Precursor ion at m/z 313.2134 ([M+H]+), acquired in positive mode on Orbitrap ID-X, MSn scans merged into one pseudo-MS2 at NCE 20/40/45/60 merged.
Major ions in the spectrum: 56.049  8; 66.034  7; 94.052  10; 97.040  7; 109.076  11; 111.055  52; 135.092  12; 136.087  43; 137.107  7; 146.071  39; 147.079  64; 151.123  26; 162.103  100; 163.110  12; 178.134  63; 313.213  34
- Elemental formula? C17H24N6
- What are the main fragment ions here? 178.134 C10H16N3+; 162.103 C9H12N3+; 147.079 C8H9N3+; 146.071 C8H8N3+; 136.087 C7H10N3+
- Elucidated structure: Cc1cnc(N2CCN(c3cc(C)nc(C(C)C)n3)CC2)nc1
